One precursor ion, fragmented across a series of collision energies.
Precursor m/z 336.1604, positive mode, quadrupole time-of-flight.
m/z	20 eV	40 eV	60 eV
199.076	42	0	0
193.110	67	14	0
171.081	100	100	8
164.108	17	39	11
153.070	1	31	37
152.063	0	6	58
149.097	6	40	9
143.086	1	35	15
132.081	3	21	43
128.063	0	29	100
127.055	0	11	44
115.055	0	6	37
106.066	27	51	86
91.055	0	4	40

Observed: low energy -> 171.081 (C12H11O+) base peak; high energy -> 128.063 (C10H8+) base peak.
Adduct	[M+H]+
Fragments	199.076 C13H11O2+; 193.110 C11H15NO2+; 171.081 C12H11O+; 164.108 C10H14NO+; 153.070 C12H9+; 152.063 C12H8+; 143.086 C11H11+; 132.081 C9H10N+
Formula	C21H21NO3
Smiles	c1(COC)ccc(NC(=O)C(C)Oc2cccc3ccccc23)cc1
